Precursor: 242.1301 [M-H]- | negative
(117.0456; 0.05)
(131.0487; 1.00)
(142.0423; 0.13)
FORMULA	C14H17N3O
PRECURSOR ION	C14H16N3O-
FRAGMENTS	142.0423 C8H4N3-; 117.0456 C7H5N2-
SMILES	c1(N2CCC(O)(C3CC3)C2)nc2ccccc2[nH]1
INSTRUMENT	Bruker timsTOF Pro 2
COLLISION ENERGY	60 eV
CCS	167.9
